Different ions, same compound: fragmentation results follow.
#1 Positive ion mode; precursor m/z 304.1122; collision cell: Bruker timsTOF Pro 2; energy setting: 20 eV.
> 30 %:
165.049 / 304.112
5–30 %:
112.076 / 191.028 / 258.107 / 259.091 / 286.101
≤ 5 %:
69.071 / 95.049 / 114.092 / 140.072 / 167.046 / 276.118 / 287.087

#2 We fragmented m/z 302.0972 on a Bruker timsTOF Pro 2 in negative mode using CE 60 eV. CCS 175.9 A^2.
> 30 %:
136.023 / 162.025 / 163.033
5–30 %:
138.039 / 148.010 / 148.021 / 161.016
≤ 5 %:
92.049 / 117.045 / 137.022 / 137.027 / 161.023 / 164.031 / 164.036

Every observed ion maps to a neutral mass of 303.1049 from 304.1122 as [M+H]+, 303.1045 from 302.0972 as [M-H]-.
Formula	C15H17N3O2S
Fragments	from the [M-H]- precursor, 163.033 C8H7N2S-, 162.025 C8H6N2S-, 148.021 C8H6NS-, 148.010 C7H4N2S-, 136.023 C7H6NS-
Smiles	Cc1ccc2nc(NC(=O)C3CCCCC(=O)N3)sc2c1
